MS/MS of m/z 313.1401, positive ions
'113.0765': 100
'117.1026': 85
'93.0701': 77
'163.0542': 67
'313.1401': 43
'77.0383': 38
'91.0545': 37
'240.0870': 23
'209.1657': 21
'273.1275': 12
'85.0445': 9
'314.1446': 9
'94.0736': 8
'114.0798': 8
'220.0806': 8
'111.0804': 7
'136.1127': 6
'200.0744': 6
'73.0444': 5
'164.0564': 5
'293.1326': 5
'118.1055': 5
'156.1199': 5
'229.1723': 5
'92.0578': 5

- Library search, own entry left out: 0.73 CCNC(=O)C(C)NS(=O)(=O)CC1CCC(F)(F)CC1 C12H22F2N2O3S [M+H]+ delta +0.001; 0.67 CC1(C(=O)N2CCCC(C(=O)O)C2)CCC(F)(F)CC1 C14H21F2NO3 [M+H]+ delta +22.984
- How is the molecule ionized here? [M+H]+
- What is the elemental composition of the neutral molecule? C12H22F2N2O3S
- Can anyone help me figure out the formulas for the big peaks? 163.0542 C5H11N2O2S+, 117.1026 C5H13N2O+, 113.0765 C7H10F+, 93.0701 C7H9+, 77.0383 C6H5+
- Total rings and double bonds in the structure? 2
- Resolved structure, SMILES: CCNC(=O)C(C)NS(=O)(=O)CC1CCCCC1(F)F
- MS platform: Bruker timsTOF Pro 2
- Energy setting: 20/40/60 eV combined
- CCS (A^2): 167.9
